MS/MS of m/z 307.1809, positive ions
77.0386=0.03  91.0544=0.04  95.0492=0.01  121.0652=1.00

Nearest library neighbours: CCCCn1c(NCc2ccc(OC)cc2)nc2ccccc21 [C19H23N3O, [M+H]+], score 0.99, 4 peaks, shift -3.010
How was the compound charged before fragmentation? [M]+
Candidate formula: C20H23N2O+
Product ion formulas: 121.0652 C8H9O+, 91.0544 C7H7+
Which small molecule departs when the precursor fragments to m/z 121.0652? C12H14N2
What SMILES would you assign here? COc1cccc(C[n+]2cn(Cc3ccccc3)c(C)c2C)c1
Name: Lepidiline C
Instrument: Orbitrap ID-X
Energy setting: NCE 60
